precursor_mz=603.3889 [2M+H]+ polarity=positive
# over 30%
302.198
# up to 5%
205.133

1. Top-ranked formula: C16H23N5O
2. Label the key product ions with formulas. 302.198 C16H24N5O+
3. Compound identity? 1-[(4,5-dimethyl-4H-1,2,4-triazol-3-yl)methyl]-4-(3-methoxyphenyl)piperazine
4. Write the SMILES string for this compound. COc1cccc(N2CCN(Cc3nnc(C)n3C)CC2)c1
5. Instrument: Bruker timsTOF Pro 2
6. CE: 20 eV
7. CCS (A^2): 249.9
